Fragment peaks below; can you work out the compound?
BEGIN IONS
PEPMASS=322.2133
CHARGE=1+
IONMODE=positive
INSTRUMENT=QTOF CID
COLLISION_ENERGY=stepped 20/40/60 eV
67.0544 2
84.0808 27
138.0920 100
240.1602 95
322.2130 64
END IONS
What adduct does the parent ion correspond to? [M+H]+
Chemical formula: C17H27N3O3
Known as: 1-{2-[(2-methyl-1H-imidazol-1-yl)methyl]pyrrolidin-1-yl}-3-(oxan-4-yloxy)propan-1-one
Tentative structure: C1(OCCC(=O)N2CCCC2Cn2ccnc2C)CCOCC1
